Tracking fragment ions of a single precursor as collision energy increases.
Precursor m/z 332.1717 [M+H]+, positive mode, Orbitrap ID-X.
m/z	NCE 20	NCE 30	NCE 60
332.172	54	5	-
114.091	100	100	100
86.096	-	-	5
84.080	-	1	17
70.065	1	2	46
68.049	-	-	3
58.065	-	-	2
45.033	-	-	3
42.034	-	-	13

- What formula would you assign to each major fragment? 114.091 C6H12NO+, 84.080 C5H10N+, 70.065 C4H8N+, 42.034 C2H4N+
- From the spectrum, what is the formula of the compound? C16H21N5O3
- Proposed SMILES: O=C(Nc1cnn(CCN2CCOCC2)c1)c1cc(C2CC2)on1
